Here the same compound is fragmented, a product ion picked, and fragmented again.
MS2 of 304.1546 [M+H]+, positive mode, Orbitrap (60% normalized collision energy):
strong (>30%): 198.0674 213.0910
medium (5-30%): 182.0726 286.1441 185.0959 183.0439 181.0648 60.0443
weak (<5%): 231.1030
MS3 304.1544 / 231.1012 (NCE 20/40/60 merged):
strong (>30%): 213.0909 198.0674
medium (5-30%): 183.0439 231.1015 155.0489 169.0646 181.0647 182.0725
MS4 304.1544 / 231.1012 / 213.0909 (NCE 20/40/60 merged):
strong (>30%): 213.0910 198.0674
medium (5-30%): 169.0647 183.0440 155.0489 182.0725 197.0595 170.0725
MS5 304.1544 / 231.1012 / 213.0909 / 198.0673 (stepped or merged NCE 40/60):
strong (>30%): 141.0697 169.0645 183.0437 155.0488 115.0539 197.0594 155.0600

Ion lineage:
C17H22NO4+, minus C3H7NO gives C14H15O3+, minus H2O gives C14H13O2+, minus CH3 gives C13H10O2+
{"formula": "C17H21NO4", "np_class": "Alkaloids; Tyrosine alkaloids; Amarylidaceae alkaloids", "smiles": "COc1ccc2c3c1OC1CC(O)C=CC31CC[N+](C)([O-])C2", "name": "Galanthamine N-Oxide", "reported_from": "Lycoris sanguinea, Lycoris radiata, Lycoris incarnata"}
